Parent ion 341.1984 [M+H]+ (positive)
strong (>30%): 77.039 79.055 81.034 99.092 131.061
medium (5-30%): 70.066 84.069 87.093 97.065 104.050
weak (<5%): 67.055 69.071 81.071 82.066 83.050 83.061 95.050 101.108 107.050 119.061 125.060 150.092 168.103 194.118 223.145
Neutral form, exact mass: 340.1899
Molecular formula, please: C19H24N4O2
Fragment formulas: 131.061 C8H7N2+, 99.092 C5H11N2+, 81.034 C5H5O+, 79.055 C6H7+, 77.039 C6H5+
Are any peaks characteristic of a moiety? 77.039 = phenyl
What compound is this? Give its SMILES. O=C(C1CC2CCC1O2)N1CCN(Cc2nc3ccccc3[nH]2)CC1
Give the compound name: 2-[(4-{7-oxabicyclo[2.2.1]heptane-2-carbonyl}piperazin-1-yl)methyl]-1H-1,3-benzodiazole
Which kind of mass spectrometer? Bruker timsTOF Pro 2
Which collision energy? 60 eV
Collision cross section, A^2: 182.9
